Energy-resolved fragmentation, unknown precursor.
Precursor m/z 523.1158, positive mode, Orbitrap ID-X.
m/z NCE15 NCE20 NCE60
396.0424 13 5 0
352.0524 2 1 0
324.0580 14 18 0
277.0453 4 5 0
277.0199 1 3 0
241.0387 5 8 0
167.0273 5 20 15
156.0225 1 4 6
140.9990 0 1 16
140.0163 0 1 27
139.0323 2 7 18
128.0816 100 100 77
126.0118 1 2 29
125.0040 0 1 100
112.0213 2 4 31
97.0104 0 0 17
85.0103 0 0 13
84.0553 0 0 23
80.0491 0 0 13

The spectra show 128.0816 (C5H10N3O+) as the strongest signal at low energy, with 125.0040 (C4H3N3S+) taking its place at high energy.
What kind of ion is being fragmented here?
[M+H]+
Q: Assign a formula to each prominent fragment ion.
396.0424 C14H14N5O5S2+, 324.0580 C12H14N5O2S2+, 167.0273 C7H7N2OS+, 140.9990 C4H3N3OS+, 140.0163 C6H6NOS+, 128.0816 C5H10N3O+, 126.0118 C4H4N3S+, 125.0040 C4H3N3S+
Assigned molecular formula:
C19H22N8O6S2
Class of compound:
Beta lactams
Please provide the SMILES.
CON=C(C(=O)NC1C(=O)N2C(C(=O)O)=C(Cn3ccc(=N)n3CCO)CSC12)c1csc(N)n1
Compound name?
cefoselisum
